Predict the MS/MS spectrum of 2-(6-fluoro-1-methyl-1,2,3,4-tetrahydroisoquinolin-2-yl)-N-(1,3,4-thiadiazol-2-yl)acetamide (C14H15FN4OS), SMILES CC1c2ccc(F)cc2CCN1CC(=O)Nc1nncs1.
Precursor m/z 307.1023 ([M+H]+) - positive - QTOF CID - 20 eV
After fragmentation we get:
102.012=2 C2H4N3S+;
178.103=100 C11H13FN+;
206.098=6 C12H13FNO+;
307.103=57 C14H16FN4OS+
